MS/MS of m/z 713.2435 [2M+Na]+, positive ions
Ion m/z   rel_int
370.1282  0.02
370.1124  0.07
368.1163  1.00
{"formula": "C16H19N5O2S", "instrument": "Bruker timsTOF Pro 2", "collision_energy": "60 eV", "ccs": "250.1"}
